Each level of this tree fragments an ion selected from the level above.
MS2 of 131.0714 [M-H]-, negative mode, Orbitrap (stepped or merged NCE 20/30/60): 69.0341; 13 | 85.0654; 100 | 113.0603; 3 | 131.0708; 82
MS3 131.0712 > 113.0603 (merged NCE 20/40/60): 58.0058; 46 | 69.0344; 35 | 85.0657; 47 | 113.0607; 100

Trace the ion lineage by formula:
C6H11O3- -(H2O)-> C6H9O2-
{"formula": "C6H12O3", "class": "Fatty Acyls / Fatty acids and conjugates", "smiles": "CC(C)CC(O)C(=O)O", "name": "(R)-2-Hydroxy-4-methylpentanoic acid", "reported_from": "Homo sapiens, Annona muricata"}
